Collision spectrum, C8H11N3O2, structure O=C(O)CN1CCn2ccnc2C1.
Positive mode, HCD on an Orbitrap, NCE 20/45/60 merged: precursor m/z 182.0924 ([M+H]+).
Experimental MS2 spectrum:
42.034 3
54.034 3
56.049 10
69.044 4
70.065 4
81.044 11
83.060 3
86.060 3
95.060 27
114.055 3
122.071 2
123.079 7
136.087 5
138.102 2
182.092 100
